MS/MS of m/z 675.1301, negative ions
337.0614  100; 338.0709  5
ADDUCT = [2M-H]-
FORMULA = C13H14N4O5S
FRAGMENTS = 337.0614 C13H13N4O5S-
INSTRUMENT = Bruker timsTOF Pro 2
COLLISION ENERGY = 20 eV
CCS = 226.8
